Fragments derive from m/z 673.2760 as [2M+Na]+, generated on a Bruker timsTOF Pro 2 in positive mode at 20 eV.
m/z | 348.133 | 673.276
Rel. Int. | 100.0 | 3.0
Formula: C18H19N3O3
Fragments: 348.133 C18H19N3NaO3+
